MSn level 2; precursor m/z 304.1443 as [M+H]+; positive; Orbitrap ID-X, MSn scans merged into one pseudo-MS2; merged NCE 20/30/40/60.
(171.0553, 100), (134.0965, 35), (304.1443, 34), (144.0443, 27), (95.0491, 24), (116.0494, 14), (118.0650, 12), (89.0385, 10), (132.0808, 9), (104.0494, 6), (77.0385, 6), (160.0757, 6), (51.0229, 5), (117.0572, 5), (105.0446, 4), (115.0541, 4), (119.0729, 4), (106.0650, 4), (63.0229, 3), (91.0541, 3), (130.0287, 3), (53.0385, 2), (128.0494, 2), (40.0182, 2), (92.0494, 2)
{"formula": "C19H17N3O", "diagnostic_ions": "77.0385 = phenyl", "groups": "amide, benzene ring, pyrazole", "smiles": "CC1CN(C(=O)c2cn[nH]c2-c2ccccc2)c2ccccc21"}
